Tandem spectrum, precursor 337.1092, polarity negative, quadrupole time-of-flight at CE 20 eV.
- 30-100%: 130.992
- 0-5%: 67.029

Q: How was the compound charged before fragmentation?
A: [M-H]-
Q: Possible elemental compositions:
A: C11H12F2N10O (+0.3 ppm), C13H18N6O3S (+1.1 ppm), C11H20F5N2O2P (-5.3 ppm), C12H20ClF5N2O (-5.8 ppm); 74 CHNOPSFCl formulas within 10 ppm
Q: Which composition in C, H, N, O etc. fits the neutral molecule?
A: C13H18N6O3S
Q: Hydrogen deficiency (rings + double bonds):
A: 8
Q: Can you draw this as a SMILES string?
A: C1CCC(NS(=O)(=O)c2c[nH]cn2)C(=O)N1c1cc(C)nn1C
